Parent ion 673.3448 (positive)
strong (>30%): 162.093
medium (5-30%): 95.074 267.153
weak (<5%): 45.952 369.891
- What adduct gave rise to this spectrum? [2M+H]+
- So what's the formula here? C18H20N6O
- Best-matching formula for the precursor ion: C36H41N12O2+
- Top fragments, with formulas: 162.093 C10H12NO+; 95.074 C6H9N+
- Total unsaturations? 12
- Inferred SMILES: Cc1cc(C(=O)Nc2ccc(Cc3nnn[nH]3)cc2)c(C)n1C1CC1
- Instrument: Bruker timsTOF Pro 2
- CE: 60 eV
- Collision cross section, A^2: 264.3
